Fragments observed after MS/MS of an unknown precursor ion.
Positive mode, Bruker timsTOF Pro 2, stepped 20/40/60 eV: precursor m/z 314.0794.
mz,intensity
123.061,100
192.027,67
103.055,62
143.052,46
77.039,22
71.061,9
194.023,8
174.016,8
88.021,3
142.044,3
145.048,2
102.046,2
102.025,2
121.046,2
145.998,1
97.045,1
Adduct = [M+H]+
Neutral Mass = 313.0719
Precursor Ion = C13H17FN3OS2+
Fragments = 192.027 C5H10N3OS2+; 123.061 C8H8F+; 77.039 C6H5+
Diagnostic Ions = 77.039 = phenyl
Formula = C13H16FN3OS2
Rdbe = 7
Groups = aniline nitrogen; benzene ring; aryl fluoride
Smiles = CC(c1ccccc1F)S(=O)Cc1nsc(N(C)C)n1
